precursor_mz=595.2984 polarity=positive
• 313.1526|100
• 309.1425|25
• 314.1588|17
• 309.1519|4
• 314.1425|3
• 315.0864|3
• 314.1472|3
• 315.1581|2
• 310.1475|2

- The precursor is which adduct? [2M+Na]+
- So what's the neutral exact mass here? 286.1542
- What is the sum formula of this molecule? C14H18N6O
- Translate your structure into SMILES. CC1CCN(C)c2ccccc2N1C(=O)Cn1cnnn1
- MS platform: Bruker timsTOF Pro 2
- CE: 40 eV
- Collision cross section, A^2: 238.1
